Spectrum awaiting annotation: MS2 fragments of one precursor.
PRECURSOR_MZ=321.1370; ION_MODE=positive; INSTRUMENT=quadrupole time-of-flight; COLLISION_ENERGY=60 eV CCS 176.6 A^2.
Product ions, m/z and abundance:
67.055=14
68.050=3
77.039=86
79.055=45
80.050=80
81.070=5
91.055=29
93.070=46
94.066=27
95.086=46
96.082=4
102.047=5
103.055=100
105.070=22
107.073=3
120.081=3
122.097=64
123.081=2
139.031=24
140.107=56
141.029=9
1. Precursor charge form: [M+H]+
2. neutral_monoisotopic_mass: 320.1292
3. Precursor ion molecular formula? C17H22ClN2O2+
4. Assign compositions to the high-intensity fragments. 140.107 C8H14NO+, 122.097 C8H12N+, 103.055 C8H7+, 80.050 C5H6N+, 77.039 C6H5+
5. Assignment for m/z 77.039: C6H5+
6. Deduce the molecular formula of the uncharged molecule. C17H21ClN2O2
7. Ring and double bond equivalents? 8
8. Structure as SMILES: CC(NC(=O)N1CC2C3CCC(O3)C2C1)c1cccc(Cl)c1
